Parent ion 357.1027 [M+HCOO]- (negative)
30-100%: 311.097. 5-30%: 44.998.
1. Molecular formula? C16H16N4OS
2. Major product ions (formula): 311.097 C16H15N4OS-
3. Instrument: Orbitrap ID-X
4. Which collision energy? NCE 15
